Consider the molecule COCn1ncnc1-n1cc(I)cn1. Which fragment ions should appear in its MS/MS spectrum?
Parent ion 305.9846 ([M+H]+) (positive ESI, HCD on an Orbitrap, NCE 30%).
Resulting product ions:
>30%: 45.033 [C2H5O+]
5-30%: 149.069 [C6H7N5+]; 273.958 [C6H5IN5+]; 275.974 [C6H7IN5+]
